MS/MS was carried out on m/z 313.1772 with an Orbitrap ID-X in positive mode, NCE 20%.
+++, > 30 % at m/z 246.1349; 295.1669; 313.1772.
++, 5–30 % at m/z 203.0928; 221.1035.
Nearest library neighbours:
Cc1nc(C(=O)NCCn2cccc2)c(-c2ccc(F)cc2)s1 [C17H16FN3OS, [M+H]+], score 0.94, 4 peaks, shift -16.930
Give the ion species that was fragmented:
[M+H]+
Exact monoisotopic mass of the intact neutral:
312.1699
Candidate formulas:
C16H20N6O (+0.2 ppm), C8H22ClFN10 (-0.7 ppm), C13H29O6P (-0.8 ppm), C21H22F2 (+3.1 ppm); 15 CHNOPSFCl formulas within 5 ppm
Best-fit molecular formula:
C16H20N6O
Resolved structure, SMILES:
Cc1nn(C)c(C)c1-c1cc(C(=O)NCCn2cccc2)[nH]n1
